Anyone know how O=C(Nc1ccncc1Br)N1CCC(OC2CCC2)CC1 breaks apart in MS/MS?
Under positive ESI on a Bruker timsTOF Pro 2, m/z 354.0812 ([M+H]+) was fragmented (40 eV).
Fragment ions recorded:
84.082   0.199 (C5H10N+)
110.098   0.034 (C7H12N+)
128.072   0.042 (C6H10NO2+)
138.128   0.055 (C9H16N+)
156.139   0.028 (C9H18NO+)
173.956   0.049
198.951   1.000 (C6H4BrN2O+)
